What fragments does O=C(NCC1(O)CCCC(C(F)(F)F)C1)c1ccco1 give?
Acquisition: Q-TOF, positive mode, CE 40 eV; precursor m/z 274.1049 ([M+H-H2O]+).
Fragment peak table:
mz = np.array([77.040, 79.056, 95.013, 99.060, 103.036, 103.055, 112.041, 115.036, 123.061, 135.043, 143.068, 163.074])
intensity = np.array([0.04, 0.03, 1.00, 0.04, 0.02, 0.04, 0.06, 0.14, 0.12, 0.08, 0.07, 0.14])
assignment = ["", "", "C5H3O2+", "C6H8F+", "C5H5F2+", "", "C5H6NO2+", "C6H5F2+", "", "C8H7O2+", "", "C8H10F3+"]
CCS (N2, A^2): 158.7
